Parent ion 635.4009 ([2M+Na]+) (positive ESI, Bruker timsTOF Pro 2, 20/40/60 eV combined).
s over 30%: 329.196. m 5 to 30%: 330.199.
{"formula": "C16H26N4O2"}
